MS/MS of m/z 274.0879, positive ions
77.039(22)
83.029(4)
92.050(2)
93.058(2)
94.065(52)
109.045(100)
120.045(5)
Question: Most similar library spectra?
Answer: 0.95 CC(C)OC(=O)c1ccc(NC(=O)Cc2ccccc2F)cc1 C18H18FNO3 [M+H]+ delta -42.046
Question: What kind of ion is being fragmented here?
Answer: [M+H]+
Question: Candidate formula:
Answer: C15H12FNO3
Question: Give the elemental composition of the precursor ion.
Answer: C15H13FNO3+
Question: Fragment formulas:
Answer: 120.045 C7H6NO+, 109.045 C7H6F+, 94.065 C6H8N+, 77.039 C6H5+
Question: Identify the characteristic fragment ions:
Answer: 109.045 = fluorobenzyl; 77.039 = phenyl
Question: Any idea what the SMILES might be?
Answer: O=C(Cc1ccccc1F)Nc1ccc(C(=O)O)cc1
Question: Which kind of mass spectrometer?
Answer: Bruker timsTOF Pro 2
Question: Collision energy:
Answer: 40 eV
Question: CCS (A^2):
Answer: 163.6
